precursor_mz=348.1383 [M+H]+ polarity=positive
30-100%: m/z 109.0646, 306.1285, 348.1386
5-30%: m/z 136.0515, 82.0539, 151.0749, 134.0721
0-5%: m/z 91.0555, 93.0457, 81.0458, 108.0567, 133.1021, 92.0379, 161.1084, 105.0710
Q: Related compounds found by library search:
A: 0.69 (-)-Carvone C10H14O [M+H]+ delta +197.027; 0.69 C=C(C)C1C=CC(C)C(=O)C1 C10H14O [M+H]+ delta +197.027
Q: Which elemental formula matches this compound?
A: C17H21N3O3S
Q: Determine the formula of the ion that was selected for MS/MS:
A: C17H22N3O3S+
Q: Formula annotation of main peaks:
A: 306.1285 C15H20N3O2S+, 136.0515 C6H6N3O+, 134.0721 C7H8N3+
Q: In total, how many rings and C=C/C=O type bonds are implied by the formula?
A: 9
Q: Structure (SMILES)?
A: CC(=O)Nc1ncccc1NS(=O)(=O)c1ccc(CC(C)C)cc1
Q: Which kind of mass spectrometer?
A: Bruker timsTOF Pro 2
Q: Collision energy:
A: stepped 20/40/60 eV
Q: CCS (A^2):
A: 183.5
